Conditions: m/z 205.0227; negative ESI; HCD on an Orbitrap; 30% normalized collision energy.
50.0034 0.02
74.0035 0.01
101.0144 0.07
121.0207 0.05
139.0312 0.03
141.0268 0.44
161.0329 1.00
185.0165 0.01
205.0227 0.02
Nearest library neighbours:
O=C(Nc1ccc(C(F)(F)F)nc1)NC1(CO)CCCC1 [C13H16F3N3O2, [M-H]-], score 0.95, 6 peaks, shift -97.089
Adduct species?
[M-H]-
Which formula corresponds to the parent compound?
C7H5F3N2O2
So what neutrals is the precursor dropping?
CO2 (carbon dioxide) to 161.0329
Report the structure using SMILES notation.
Nc1ccc(C(F)(F)F)nc1C(=O)O
